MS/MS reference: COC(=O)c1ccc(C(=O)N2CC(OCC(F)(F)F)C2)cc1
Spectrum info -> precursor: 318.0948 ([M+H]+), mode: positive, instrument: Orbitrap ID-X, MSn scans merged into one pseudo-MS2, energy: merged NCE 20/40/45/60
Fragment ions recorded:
m/z=56.0128; y=3.4; ann=C2H2NO+,
m/z=63.0228; y=5.3,
m/z=65.0385; y=3.2,
m/z=74.0150; y=12.2; ann=C6H2+,
m/z=75.0228; y=51.2; ann=C6H3+,
m/z=77.0385; y=12.8; ann=C6H5+,
m/z=79.0541; y=4.1; ann=C6H7+,
m/z=91.0178; y=4.1; ann=C6H3O+,
m/z=92.0256; y=8.1; ann=C6H4O+,
m/z=93.0334; y=3.8; ann=C6H5O+,
m/z=95.0491; y=7.1; ann=C6H7O+,
m/z=103.0178; y=43.5; ann=C7H3O+,
m/z=116.0493; y=3.1; ann=C8H6N+,
m/z=119.0127; y=39.1; ann=C7H3O2+,
m/z=120.0205; y=21.1; ann=C7H4O2+,
m/z=135.0440; y=22.2; ann=C8H7O2+,
m/z=153.0545; y=10.4,
m/z=160.0392; y=4.8; ann=C9H6NO2+,
m/z=163.0389; y=100.0; ann=C9H7O3+,
m/z=318.0948; y=52.5; ann=C14H15F3NO4+
